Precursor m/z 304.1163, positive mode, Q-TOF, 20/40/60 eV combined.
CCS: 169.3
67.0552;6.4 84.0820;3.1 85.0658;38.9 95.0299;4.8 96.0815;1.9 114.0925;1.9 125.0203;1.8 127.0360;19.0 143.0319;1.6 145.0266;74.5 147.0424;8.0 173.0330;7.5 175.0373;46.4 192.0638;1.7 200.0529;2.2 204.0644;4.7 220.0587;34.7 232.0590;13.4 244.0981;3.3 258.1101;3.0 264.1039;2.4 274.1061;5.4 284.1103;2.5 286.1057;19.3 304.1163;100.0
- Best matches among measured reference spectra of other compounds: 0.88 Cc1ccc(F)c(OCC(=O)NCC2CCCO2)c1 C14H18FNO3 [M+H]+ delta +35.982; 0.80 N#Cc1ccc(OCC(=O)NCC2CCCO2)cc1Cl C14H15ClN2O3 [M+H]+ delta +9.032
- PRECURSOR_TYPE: [M+H]+
- Formulas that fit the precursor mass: C9H20ClF2N5S (-1.9 ppm), C14H16F3NO3 (+2.6 ppm), C9H19F2N3O4S (+8.5 ppm), C17H13N5O (-9.9 ppm); 42 CHNOPSFCl formulas within 10 ppm
- What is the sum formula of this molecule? C14H16F3NO3
- Predicted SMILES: O=C(COc1cccc(C(F)(F)F)c1)NCC1CCCO1
